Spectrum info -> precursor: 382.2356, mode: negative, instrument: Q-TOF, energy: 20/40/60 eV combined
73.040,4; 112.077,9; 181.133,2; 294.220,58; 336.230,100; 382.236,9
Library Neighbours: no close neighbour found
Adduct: [M+HCOO]-
Formula: C18H31N3O3
Fragments: 336.230 C18H30N3O3-; 294.220 C16H28N3O2-; 112.077 C6H10NO-
Neutral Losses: CH2O2 (formic acid from the adduct) to 336.230
Smiles: CC(=O)NCC(=O)NCC1CCC(CNC(=O)C2(C)CCC2)CC1
Name: 1-methyl-N-{[(1r,4r)-4-[(2-acetamidoacetamido)methyl]cyclohexyl]methyl}cyclobutane-1-carboxamide
